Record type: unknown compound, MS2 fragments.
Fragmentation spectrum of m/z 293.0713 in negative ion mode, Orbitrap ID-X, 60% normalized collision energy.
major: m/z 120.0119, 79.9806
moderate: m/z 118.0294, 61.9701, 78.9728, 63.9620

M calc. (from [M-H]-): 293.0713 + 1.0073 = 294.0786 Da
Candidate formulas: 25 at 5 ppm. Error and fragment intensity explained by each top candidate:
C12H14N4O3S -0.3 ppm, 100%
C8H18F3N2O2PS +2.4 ppm, 95%
C7H15ClN8OS +2.6 ppm, 9%
C7H14F4N4O2S +4.1 ppm, 95%
C9H15FN4O4S -4.2 ppm, 100%
Rather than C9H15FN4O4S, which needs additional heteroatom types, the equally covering C12H14N4O3S is selected (-0.3 ppm, RDBE 8).
Product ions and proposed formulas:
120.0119 C3H6NO2S-, loss of C9H7N3O
79.9806 H2NO2S-, loss of C12H11N3O
78.9728 HNO2S-, loss of C12H12N3O
63.9620 O2S-, loss of C12H13N4O
61.9701 NOS-, loss of C12H13N3O2
Fragmentation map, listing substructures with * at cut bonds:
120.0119 *NS(=O)(=O)C1CC1
79.9806 *NS(*)(=O)=O
78.9728 *NS(*)(=O)=O
This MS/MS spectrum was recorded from O=S(=O)(NCc1cn(-c2ccc(O)cc2)nn1)C1CC1, which has the formula C12H14N4O3S.
